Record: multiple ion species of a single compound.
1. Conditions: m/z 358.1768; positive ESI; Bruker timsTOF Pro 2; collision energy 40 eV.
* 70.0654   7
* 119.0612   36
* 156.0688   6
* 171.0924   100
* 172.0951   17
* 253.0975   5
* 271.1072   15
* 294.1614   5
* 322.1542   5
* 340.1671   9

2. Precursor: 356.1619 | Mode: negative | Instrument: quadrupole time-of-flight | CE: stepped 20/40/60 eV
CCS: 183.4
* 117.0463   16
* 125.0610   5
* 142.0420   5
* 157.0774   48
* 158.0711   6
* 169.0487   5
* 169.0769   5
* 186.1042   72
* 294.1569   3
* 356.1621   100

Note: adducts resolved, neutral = 357.1695 from 358.1768 as [M+H]+, 357.1692 from 356.1619 as [M-H]-.
Neutral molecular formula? C19H23N3O4
Assigned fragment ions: from the [M-H]- precursor, 157.0774 C10H9N2-; 142.0420 C8H4N3-; 125.0610 C7H9O2-; 117.0463 C7H5N2-
SMILES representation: O=C(O)CCC1CC(C(=O)N2CCCC2c2nc3ccccc3[nH]2)CO1
What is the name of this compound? 3-{4-[2-(1H-1,3-benzodiazol-2-yl)pyrrolidine-1-carbonyl]oxolan-2-yl}propanoic acid
